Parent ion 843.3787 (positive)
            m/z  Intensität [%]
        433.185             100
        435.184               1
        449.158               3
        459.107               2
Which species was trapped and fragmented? [2M+Na]+. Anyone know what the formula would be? C22H26N4O4. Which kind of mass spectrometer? Bruker timsTOF Pro 2. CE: stepped 20/40/60 eV. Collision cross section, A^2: 274.7.
